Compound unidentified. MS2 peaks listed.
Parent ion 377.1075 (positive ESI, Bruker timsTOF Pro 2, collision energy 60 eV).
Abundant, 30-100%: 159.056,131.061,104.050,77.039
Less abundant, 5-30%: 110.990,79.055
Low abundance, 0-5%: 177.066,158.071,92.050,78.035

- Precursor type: [M+H]+
- What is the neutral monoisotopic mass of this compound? 376.0994
- Which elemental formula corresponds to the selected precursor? C20H17N4O2S+
- Main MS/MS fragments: 159.056 C9H7N2O+; 131.061 C8H7N2+; 104.050 C7H6N+
- Fragment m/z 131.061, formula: C8H7N2+
- Substructure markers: 77.039 = phenyl
- Which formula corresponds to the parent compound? C20H16N4O2S
- Functional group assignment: amide, benzene ring, pyridine, thiophene, imidazole
- Structure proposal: c1ccsc1C(=O)Nc1cccc(NC(=O)c2cn3ccc(C)cc3n2)c1
